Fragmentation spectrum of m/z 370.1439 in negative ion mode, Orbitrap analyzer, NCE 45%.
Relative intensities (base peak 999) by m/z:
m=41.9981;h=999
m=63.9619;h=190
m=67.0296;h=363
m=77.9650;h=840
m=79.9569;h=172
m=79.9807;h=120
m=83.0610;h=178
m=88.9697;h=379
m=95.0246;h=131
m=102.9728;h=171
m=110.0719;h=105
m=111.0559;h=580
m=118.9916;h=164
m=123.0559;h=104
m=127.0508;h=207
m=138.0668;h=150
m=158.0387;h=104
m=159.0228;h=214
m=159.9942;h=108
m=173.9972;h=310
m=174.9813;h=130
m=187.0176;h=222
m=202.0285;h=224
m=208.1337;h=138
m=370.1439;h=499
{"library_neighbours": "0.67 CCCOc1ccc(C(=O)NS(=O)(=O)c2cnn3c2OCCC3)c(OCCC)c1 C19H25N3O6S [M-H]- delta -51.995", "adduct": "[M-H]-", "neutral_mass": "371.1515", "candidate_formulas": "C15H27ClFNO6 (+0.2 ppm), C16H25N3O5S (-0.8 ppm), C13H23F2N3O7 (+2.1 ppm); 38 CHNOPSFCl formulas within 5 ppm", "formula": "C16H25N3O5S", "smiles": "C1(C(C)C)CC(CC(=O)NS(=O)(=O)c2cnn3c2OCCC3)CCO1"}
